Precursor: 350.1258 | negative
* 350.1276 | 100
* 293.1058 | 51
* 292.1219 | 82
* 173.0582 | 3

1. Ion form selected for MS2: [M-H]-
2. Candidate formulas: C18H17N5O3 (-0.2 ppm), C14H22FNO8 (+0.4 ppm), C12H24F3NO5S (+1.0 ppm); 33 CHNOPSFCl formulas within 5 ppm
3. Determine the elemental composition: C18H17N5O3
4. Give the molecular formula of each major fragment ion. 293.1058 C16H13N4O2-
5. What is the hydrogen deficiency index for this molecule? 13
6. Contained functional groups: amide, benzene ring, pyridine, imidazole
7. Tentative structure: NC(=O)COc1ccc(C(=O)NCc2ccnc(-n3ccnc3)c2)cc1
8. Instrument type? Orbitrap ID-X
9. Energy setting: 20% (normalized)
